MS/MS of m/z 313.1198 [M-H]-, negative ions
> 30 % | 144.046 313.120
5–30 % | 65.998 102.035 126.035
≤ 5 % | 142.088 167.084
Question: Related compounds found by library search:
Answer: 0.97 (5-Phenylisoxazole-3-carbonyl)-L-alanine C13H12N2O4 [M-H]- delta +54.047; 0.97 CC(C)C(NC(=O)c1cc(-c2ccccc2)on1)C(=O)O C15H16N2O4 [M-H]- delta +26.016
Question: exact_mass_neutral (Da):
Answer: 314.1267
Question: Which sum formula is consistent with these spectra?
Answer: C17H18N2O4
Question: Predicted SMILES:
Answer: O=C(O)CC1CCCN(C(=O)c2cc(-c3ccccc3)on2)C1
Question: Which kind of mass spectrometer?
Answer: Bruker timsTOF Pro 2
Question: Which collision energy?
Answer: 20/40/60 eV combined
Question: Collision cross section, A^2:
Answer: 175.1
